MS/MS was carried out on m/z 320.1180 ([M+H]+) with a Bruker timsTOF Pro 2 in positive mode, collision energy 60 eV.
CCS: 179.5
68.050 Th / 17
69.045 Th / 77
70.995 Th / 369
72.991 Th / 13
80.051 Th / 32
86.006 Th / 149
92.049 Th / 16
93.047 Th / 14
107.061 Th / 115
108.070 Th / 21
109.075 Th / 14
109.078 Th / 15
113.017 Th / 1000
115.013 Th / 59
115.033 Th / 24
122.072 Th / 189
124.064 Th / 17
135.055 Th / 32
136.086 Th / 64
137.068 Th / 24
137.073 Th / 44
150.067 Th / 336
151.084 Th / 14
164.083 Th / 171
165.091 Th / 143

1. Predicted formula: C14H17N5O2S
2. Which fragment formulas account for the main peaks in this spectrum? 164.083 C8H10N3O+; 150.067 C7H8N3O+; 136.086 C7H10N3+; 135.055 C7H7N2O+; 122.072 C6H8N3+; 113.017 C4H5N2S+; 107.061 C6H7N2+; 86.006 C3H4NS+
3. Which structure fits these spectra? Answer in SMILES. n1(C)nc2c(cc1=O)CN(Cc1csc(NC(C)=O)n1)CC2
